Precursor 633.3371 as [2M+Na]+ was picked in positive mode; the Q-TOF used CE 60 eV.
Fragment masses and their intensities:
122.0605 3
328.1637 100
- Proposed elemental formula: C16H23N3O3
- SMILES: CC(=O)N1CCOC2CCN(C(=O)c3ccc(C)n3C)CC21
